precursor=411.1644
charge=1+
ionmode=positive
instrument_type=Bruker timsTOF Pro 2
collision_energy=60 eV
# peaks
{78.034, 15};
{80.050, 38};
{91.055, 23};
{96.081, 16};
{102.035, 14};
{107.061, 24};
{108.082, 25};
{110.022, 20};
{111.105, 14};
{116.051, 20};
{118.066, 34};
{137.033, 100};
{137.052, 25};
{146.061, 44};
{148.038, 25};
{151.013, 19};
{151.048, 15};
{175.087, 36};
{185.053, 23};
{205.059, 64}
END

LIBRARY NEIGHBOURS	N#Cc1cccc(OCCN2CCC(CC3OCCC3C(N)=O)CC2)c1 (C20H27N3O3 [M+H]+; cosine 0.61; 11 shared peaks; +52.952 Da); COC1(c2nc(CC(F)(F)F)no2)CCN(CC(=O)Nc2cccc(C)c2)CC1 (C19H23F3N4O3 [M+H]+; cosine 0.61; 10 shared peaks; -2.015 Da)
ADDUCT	[M+H]+
FORMULA	C19H21F3N4O3
SMILES	COC1(c2nc(CC(F)(F)F)no2)CCN(CCOc2cccc(C#N)c2)CC1
